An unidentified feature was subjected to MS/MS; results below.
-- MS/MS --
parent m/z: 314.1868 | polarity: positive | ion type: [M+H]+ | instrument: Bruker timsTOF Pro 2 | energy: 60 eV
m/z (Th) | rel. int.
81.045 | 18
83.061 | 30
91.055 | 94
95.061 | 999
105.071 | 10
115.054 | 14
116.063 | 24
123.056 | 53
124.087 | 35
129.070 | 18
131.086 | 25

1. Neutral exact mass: 313.1790
2. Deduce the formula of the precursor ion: C18H24N3O2+
3. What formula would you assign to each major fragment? 124.087 C6H10N3+, 123.056 C6H7N2O+, 95.061 C5H7N2+, 91.055 C7H7+, 83.061 C4H7N2+
4. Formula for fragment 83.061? C4H7N2+
5. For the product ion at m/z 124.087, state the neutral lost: C12H14O2
6. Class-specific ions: 91.055 = benzyl/tropylium
7. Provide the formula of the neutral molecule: C18H23N3O2
8. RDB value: 9
9. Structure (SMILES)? CN(Cc1nccn1C)C(=O)COc1ccc2c(c1)CCCC2
10. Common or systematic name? N-methyl-N-[(1-methyl-1H-imidazol-2-yl)methyl]-2-(5,6,7,8-tetrahydronaphthalen-2-yloxy)acetamide
